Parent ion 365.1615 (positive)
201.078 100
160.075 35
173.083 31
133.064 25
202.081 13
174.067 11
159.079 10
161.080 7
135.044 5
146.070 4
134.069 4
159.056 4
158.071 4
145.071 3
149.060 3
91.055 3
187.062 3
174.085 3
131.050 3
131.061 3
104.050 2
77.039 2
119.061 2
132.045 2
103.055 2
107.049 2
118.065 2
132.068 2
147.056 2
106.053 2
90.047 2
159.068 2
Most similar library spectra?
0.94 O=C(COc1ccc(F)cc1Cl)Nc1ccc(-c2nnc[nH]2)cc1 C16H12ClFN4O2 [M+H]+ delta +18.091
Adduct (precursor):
[M+H]+
Monoisotopic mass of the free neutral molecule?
364.1535
Top-ranked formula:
C20H20N4O3
Which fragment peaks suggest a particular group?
91.055 = benzyl/tropylium
Which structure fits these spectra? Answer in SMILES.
CC1(C)Cc2cccc(OCC(=O)Nc3ccc(-c4nnc[nH]4)cc3)c2O1
Instrument:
Bruker timsTOF Pro 2
Which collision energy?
60 eV
Collision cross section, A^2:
199.5
